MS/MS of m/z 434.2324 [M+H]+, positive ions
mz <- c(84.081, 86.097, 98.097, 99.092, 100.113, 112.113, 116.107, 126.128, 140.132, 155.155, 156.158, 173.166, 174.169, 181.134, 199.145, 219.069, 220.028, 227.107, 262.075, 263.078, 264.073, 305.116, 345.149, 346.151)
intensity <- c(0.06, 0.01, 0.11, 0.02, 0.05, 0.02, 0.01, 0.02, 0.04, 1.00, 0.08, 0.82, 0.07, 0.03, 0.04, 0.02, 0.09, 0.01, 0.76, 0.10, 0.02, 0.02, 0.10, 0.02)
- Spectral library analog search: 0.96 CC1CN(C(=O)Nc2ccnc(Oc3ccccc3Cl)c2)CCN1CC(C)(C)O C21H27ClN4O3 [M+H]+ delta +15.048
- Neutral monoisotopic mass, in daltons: 433.2245
- MolecularFormula: C22H32ClN5O2
- Major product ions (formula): 345.149 C18H22ClN4O+; 262.075 C13H13ClN3O+; 173.166 C9H21N2O+; 155.155 C9H19N2+; 98.097 C6H12N+
- Compute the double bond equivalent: 9
- Candidate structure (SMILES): CC(C)c1c(NC(=O)N2CCN(CC(C)(C)O)C(C)C2)cnn1-c1ccccc1Cl
- MS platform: Bruker timsTOF Pro 2
- CE: 40 eV
- Collision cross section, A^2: 206.0
